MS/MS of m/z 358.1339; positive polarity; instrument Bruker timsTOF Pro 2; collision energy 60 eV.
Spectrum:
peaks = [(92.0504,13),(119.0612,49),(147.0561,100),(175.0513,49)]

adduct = [M+H]+
formula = C17H19N5O2S
smiles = Cn1c(=O)[nH]c2cc(C(=O)N3CCCN(c4nccs4)CC3)ccc21
